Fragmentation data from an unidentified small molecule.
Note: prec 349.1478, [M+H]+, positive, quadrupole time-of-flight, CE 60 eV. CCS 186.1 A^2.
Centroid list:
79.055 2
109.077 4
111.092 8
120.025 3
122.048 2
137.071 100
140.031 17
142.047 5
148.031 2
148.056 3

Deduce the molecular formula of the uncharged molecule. C17H18F2N4O2
Assigned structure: Cc1nn(C)c(C)c1C(=O)NC1CCN(c2c(F)cccc2F)C1=O
